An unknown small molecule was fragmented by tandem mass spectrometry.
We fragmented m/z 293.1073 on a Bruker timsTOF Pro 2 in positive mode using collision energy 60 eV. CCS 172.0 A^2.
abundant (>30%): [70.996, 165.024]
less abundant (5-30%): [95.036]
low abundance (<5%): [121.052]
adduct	[M+H]+
formula	C13H16N4O2S
rdbe	8
smiles	O=C(Cc1csc(-c2nnc[nH]2)n1)OC1CCCCC1
name	cyclohexyl 2-[2-(4H-1,2,4-triazol-3-yl)-1,3-thiazol-4-yl]acetate
